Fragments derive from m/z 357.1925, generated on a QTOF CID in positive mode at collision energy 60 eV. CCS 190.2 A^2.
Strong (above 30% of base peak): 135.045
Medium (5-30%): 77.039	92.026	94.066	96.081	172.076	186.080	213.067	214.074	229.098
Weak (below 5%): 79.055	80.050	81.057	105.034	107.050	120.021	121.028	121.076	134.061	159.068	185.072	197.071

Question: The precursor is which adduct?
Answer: [M+H]+
Question: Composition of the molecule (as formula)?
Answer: C19H24N4O3
Question: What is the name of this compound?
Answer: 2-{4-[5-(2-methoxyphenyl)-1,2,4-oxadiazol-3-yl]piperidin-1-yl}-N-(prop-2-en-1-yl)acetamide
Question: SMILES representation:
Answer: C=CCNC(=O)CN1CCC(c2noc(-c3ccccc3OC)n2)CC1
